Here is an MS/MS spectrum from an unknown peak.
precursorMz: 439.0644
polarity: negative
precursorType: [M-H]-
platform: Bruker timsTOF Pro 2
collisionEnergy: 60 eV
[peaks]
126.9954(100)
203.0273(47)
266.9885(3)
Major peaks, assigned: 203.0273 C12H8ClO-, 126.9954 C6H4ClO-
Interpret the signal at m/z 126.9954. C6H4ClO-
Going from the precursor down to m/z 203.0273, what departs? C9H8N4O2S
Which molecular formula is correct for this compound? C21H17ClN4O3S
Unsaturation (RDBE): 15
Which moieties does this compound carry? sulfonamide; benzene ring; pyridine; pyrazole; aryl chloride
Putative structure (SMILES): Cc1c(-c2ccncc2)n[nH]c1NS(=O)(=O)c1ccc(Oc2cccc(Cl)c2)cc1
